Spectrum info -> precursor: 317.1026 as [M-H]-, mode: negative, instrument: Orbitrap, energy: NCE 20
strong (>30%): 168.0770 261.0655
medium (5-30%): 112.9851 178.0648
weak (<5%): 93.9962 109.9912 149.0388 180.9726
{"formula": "C10H18N6O4S", "fragments": "178.0648 C5H12N3O2S-, 168.0770 C7H10N3O2-, 93.9962 CH4NO2S-", "rdbe": "5", "groups": "amide, sulfonamide, piperazine", "smiles": "CNS(=O)(=O)N1CCN(C(=O)Cn2ncn(C)c2=O)CC1"}
